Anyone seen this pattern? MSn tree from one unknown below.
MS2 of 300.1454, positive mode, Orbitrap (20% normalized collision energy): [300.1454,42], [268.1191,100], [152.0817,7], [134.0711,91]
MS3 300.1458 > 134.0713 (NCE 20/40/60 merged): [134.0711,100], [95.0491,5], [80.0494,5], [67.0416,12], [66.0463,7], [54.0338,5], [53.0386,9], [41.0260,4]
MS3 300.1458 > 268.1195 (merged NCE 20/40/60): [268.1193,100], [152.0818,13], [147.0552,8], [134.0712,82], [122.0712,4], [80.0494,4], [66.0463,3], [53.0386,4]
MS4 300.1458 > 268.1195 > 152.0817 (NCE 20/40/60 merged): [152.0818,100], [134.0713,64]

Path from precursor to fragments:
C15H18N5O2+ -(C8H10N2O2)-> C7H8N3+
C15H18N5O2+ -(CH4O)-> C14H14N5O+ -(C7H4N2)-> C7H10N3O+
{"adduct": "[M+H]+", "formula": "C15H17N5O2", "smiles": "COCc1nc2n(n1)CC(Nc1nc3ccccc3o1)CC2"}
